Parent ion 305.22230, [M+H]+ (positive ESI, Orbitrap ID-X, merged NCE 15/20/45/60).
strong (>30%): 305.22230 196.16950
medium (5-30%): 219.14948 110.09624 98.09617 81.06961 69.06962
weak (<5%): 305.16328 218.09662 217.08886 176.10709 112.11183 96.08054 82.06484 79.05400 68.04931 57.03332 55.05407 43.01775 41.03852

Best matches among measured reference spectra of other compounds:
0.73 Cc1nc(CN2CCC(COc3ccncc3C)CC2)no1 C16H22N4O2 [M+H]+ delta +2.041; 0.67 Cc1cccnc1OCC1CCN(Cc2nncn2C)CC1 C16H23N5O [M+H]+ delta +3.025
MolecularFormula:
C18H28N2O2
Equivalents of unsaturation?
6
Candidate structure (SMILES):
Cc1cnccc1OCC1CCN(CC2CCCOC2)CC1
